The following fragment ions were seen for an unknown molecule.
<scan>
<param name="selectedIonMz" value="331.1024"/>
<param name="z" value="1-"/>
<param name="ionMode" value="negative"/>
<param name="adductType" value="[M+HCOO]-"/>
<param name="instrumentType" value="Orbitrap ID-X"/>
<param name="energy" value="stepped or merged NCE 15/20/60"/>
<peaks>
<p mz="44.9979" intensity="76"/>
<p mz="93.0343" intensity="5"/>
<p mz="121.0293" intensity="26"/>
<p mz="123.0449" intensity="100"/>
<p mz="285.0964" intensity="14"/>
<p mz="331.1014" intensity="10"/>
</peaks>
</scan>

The [M+HCOO]- assignment implies a neutral mass of 331.1024 - 44.9982 = 286.1042 Da.
5 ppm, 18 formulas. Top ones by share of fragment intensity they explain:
C10H10N10O +1.0 ppm, 100%
C10H18N6S2 +2.7 ppm, 100%
C13H18O7 -3.7 ppm, 100%
C15H12F2N4 +4.2 ppm, 100%
Result: C13H18O7 (-3.7 ppm, RDBE 5). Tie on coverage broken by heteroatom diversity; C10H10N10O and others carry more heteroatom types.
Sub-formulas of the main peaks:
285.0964 C13H17O7-, loss of formic acid from the adduct (CH2O2)
123.0449 C7H7O2-, loss of C7H12O7
121.0293 C7H5O2-, loss of C7H14O7
93.0343 C6H5O-, loss of C8H14O8
44.9979 CHO2-, loss of C13H18O7
Bond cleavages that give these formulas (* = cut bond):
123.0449 *Oc1ccccc1CO
121.0293 *Oc1ccccc1CO
93.0343 *Oc1ccccc1*
The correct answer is salicin, C13H18O7, SMILES OCc1ccccc1OC1OC(CO)C(O)C(O)C1O.
